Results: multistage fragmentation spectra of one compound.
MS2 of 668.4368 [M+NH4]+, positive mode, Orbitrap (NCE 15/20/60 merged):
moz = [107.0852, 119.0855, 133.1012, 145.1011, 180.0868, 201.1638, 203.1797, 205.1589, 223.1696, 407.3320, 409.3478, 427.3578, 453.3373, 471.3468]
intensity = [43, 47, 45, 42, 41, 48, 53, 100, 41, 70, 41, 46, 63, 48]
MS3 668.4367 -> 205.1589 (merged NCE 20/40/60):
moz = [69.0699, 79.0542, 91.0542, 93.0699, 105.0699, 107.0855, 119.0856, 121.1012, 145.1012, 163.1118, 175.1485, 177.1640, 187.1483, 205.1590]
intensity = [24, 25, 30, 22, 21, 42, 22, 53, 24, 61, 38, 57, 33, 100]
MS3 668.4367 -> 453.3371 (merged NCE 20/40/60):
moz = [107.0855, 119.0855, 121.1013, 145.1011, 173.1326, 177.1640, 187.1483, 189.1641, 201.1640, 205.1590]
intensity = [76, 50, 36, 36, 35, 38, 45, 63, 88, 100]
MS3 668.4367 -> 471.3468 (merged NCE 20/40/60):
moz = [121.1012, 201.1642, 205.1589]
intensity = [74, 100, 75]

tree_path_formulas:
C36H62NO10+ -(C22H41NO9)-> C14H21O+
C36H62NO10+ -(C6H17NO7)-> C30H45O3+
C36H62NO10+ -(C6H15NO6)-> C30H47O4+
{"formula": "C36H58O10", "np_class": "Terpenoids / Triterpenoids", "name": "Arjunetin", "smiles": "CC1(C)CCC2(C(=O)OC3OC(CO)C(O)C(O)C3O)CCC3(C)C(=CCC4C5(C)CC(O)C(O)C(C)(C)C5CCC43C)C2C1O"}
